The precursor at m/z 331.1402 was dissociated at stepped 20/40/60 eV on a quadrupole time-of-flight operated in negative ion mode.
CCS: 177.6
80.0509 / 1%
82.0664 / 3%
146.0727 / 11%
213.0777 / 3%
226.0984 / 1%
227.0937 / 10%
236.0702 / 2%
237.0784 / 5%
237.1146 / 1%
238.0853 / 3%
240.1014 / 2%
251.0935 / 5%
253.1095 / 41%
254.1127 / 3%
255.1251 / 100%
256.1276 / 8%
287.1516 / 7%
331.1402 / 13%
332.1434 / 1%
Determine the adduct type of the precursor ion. [M-H]-
Determine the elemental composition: C16H20N4O4
NEUTRAL_LOSSES: CO2 (carbon dioxide) to 287.1516
Name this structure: 1-{1,3-dimethyl-1H-pyrazolo[3,4-b]pyridine-5-carbonyl}-2-(methoxymethyl)pyrrolidine-2-carboxylic acid
What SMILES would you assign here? COCC1(C(=O)O)CCCN1C(=O)c1cnc2c(c1)c(C)nn2C
